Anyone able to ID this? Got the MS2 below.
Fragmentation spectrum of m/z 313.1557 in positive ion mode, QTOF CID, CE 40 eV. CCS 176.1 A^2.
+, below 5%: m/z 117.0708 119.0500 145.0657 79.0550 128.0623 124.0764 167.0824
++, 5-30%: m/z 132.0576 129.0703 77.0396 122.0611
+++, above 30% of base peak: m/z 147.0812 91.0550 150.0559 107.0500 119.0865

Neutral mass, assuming [M+H]+: 313.1557 - 1.0073 = 312.1484 Da.
At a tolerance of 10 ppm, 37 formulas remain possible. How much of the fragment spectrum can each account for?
C15H21FN2O4 -0.4 ppm, 100%
C11H20N8OS +1.1 ppm, 100%
C18H20N2O3 +3.3 ppm, 100%
C13H21ClN6O +6.0 ppm, 100%
Coverage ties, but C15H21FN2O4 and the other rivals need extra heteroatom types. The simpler C18H20N2O3 is right (+3.3 ppm; RDBE 10).
Explained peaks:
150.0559 C8H8NO2+, loss of C10H13NO
147.0812 C10H11O+, loss of C8H10N2O2
132.0576 C9H8O+, loss of C9H13N2O2
129.0703 C10H9+, loss of C8H12N2O3
122.0611 C7H8NO+, loss of C11H13NO2
119.0865 C9H11+, loss of C9H10N2O3
107.0500 C7H7O+, loss of C11H14N2O2
91.0550 C7H7+, loss of C11H14N2O3; benzyl/tropylium
77.0396 C6H5+, loss of C12H16N2O3; phenyl
Candidate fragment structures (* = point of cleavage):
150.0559 *C(=O)c1noc2c1CCCC2
147.0812 *C1CCc2ccccc2OC1
132.0576 *CCc1ccccc1OC*
122.0611 *c1noc2c1CCCC2
The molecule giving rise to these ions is C1CCCc2onc(C(=O)NC3CCc4ccccc4OC3)c21 (C18H20N2O3).
